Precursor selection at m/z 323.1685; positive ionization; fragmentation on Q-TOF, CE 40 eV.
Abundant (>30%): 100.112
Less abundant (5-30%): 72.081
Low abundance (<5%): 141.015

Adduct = [M+H]+
Neutral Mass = 322.1605
Formula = C16H20F2N4O
Fragments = 100.112 C6H14N+, 72.081 C4H10N+
Name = N-{1-[2-(diethylamino)ethyl]-1H-pyrazol-4-yl}-2,6-difluorobenzamide
Smiles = CCN(CC)CCn1cc(NC(=O)c2c(F)cccc2F)cn1
